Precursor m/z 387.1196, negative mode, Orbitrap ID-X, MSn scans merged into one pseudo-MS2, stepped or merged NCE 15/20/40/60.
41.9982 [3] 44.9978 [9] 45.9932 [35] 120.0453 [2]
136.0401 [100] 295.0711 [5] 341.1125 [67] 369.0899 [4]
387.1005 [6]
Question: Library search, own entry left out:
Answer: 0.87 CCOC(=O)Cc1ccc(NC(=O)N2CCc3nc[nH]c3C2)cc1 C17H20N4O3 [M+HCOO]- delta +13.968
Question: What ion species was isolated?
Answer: [M+HCOO]-
Question: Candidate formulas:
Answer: C18H18N2O5 (-0.5 ppm), C10H20ClFN6O4 (-1.4 ppm), C14H22F3O4P (+1.8 ppm), C19H22N2S2 (-3.1 ppm), C11H20F6N2OS (+3.9 ppm); 35 CHNOPSFCl formulas within 5 ppm
Question: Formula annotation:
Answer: C18H18N2O5
Question: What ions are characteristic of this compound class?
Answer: 41.9982 = cyanate
Question: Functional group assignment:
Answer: ester, amide, nitro, benzene ring
Question: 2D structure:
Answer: CCOC(=O)C(Cc1ccc([N+](=O)[O-])cc1)NC(=O)c1ccccc1
